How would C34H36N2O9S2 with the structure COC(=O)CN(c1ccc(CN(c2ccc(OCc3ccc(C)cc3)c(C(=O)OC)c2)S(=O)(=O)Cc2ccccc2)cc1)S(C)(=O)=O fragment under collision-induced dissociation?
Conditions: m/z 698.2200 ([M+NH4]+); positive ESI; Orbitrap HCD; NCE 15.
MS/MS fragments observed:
major, >30%: [105.0695 [C8H9+],270.1130 [C16H16NO3+]]
moderate, 5-30%: [91.0540 [C7H7+],178.0862 [C10H12NO2+],192.0658,256.0641 [C11H14NO4S+],283.0832,284.0864]
minor, <5%: [119.0853,282.1487,374.1757]
